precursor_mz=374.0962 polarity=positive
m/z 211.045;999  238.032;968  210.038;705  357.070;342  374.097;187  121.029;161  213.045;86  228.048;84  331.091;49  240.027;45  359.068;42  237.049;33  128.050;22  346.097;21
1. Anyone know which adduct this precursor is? [M+H]+
2. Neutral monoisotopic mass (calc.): 373.0885
3. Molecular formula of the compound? C21H15N3O2S
4. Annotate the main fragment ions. 357.070 C21H13N2O2S+, 331.091 C20H15N2OS+, 238.032 C14H8NOS+, 211.045 C13H9NS+, 210.038 C13H8NS+
5. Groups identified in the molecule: amide, benzene ring, pyridine, thiophene
6. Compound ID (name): N-(4-carbamoylphenyl)-2-(thiophen-2-yl)quinoline-4-carboxamide
7. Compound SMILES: NC(=O)c1ccc(NC(=O)c2cc(-c3cccs3)nc3ccccc23)cc1
8. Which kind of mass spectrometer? Bruker timsTOF Pro 2
9. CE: 40 eV
10. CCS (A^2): 192.7
